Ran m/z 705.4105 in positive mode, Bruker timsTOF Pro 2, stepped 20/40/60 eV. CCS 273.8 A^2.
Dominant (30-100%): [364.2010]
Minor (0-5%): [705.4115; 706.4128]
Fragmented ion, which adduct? [2M+Na]+
What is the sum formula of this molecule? C20H27N3O2
